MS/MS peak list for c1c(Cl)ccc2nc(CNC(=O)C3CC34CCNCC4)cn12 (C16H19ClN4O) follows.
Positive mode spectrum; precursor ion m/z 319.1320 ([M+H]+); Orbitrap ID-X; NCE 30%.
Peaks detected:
68.0494 32
81.0698 51
83.0490 42
93.0698 37
109.0647 206
110.0964 56
138.0913 319
165.0214 930
180.9842 130
182.0480 999
194.0480 70
290.1057 308
301.1213 35
319.1319 161
